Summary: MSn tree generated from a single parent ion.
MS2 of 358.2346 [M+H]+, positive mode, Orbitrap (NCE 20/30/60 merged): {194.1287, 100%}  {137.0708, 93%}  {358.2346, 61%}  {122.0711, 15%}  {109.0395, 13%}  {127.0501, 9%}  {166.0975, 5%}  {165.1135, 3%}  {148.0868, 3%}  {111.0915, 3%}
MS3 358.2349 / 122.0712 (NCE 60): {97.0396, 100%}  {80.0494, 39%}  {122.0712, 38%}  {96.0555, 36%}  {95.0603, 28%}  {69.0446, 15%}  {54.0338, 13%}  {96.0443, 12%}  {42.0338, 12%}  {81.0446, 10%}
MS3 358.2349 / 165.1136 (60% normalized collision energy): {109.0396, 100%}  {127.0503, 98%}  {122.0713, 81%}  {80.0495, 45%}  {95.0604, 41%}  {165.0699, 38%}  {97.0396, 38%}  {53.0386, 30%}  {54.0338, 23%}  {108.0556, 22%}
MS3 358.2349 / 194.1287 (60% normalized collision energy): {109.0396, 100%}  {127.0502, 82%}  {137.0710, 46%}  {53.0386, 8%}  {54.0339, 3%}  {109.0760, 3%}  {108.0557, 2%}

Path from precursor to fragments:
C18H28N7O+, minus C12H20N4O gives C6H8N3+
C18H28N7O+, minus C10H15N3O gives C8H13N4+
C18H28N7O+, minus C8H12N4 gives C10H16N3O+
{"formula": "C18H27N7O", "smiles": "CCn1nc(C)cc1C(=O)NCCCN1CCN(c2ncccn2)CC1"}
